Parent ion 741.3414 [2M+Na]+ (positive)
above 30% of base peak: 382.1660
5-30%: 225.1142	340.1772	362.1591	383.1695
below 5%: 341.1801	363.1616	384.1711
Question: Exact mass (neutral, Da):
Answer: 359.1758
Question: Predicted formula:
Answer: C18H22FN5O2
Question: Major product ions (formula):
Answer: 362.1591 C18H21N5NaO2+; 340.1772 C18H22N5O2+
Question: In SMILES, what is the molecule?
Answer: O=C(C1CC(F)CN1Cc1nncn1-c1ccccc1)N1CCOCC1
Question: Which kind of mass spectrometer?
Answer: Bruker timsTOF Pro 2
Question: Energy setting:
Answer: 60 eV
Question: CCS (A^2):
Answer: 273.4
